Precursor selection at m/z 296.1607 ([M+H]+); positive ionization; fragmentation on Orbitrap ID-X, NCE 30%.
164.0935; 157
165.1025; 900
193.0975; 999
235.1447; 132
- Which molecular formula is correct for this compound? C14H21N3O4
- Functional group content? lactam, carbamate, piperazine, pyrrolidine
- Predicted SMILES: CC(CC12CCCN1C(=O)C1CCCN1C2=O)OC(N)=O
- Which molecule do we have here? 1-(5,10-dioxo-2,3,5a,6,7,8-hexahydro-1H-dipyrrolo[1,2-d:1',2'-f]pyrazin-10a-yl)propan-2-yl carbamate
